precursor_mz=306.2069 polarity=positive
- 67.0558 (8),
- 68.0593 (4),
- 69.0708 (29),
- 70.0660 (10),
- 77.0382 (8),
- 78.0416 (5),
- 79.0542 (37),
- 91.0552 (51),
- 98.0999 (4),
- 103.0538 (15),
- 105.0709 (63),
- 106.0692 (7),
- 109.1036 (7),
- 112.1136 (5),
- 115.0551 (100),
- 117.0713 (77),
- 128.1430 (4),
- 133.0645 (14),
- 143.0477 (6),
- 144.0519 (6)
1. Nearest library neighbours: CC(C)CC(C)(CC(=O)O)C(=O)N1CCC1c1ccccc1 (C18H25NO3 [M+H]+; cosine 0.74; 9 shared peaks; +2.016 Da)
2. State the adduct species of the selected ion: [M+H]+
3. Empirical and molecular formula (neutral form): C18H27NO3
4. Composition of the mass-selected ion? C18H28NO3+
5. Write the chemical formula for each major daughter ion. 117.0713 C9H9+; 115.0551 C9H7+; 105.0709 C8H9+; 91.0552 C7H7+; 79.0542 C6H7+
6. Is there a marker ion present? 91.0552 = benzyl/tropylium; 77.0382 = phenyl
7. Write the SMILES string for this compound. CC(C)CCC(C)(O)CNC(=O)C1(O)Cc2ccccc2C1
8. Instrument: Bruker timsTOF Pro 2
9. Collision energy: 60 eV
10. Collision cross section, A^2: 180.2
